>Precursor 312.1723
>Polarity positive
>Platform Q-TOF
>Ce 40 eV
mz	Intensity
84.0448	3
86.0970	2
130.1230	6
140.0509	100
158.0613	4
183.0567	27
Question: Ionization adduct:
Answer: [M+H]+
Question: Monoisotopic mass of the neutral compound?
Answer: 311.1645
Question: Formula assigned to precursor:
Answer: C15H23FN3O3+
Question: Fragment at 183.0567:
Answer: C8H8FN2O2+
Question: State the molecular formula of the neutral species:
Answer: C15H22FN3O3
Question: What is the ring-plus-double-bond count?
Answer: 6
Question: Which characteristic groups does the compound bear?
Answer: methoxy, urea, pyridine, aryl fluoride
Question: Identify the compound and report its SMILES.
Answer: CCC1CN(C(=O)NCc2nccc(OC)c2F)CCCO1
Question: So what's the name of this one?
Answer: 2-ethyl-N-[(3-fluoro-4-methoxypyridin-2-yl)methyl]-1,4-oxazepane-4-carboxamide
